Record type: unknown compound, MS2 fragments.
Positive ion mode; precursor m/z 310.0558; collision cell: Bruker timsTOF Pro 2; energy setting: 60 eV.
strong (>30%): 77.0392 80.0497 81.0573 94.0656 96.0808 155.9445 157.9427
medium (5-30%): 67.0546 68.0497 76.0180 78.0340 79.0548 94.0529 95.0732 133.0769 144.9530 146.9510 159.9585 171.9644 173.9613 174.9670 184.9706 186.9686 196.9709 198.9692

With [M+H]+ as the ion type, we get M = 310.0558 - 1.0073 = 309.0485.
Allowing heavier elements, C13H16BrN3O fits at +2.7 ppm (RDBE 7).
Main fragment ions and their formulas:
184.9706 C6H6BrN2+, loss of C7H11NO
171.9644 C5H5BrN2+, loss of C8H12NO
155.9445 C5H3BrN+, loss of C8H14N2O
96.0808 C6H10N+, loss of C7H7BrN2O
95.0732 C6H9N+, loss of C7H8BrN2O
94.0656 C6H8N+, loss of C7H9BrN2O
81.0573 C5H7N+, loss of C8H10BrN2O
80.0497 C5H6N+, loss of C8H11BrN2O
68.0497 C4H6N+, loss of C9H11BrN2O
The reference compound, Cc1noc(C)c1C(C)CNc1ccc(Br)cn1, has the formula C13H16BrN3O.
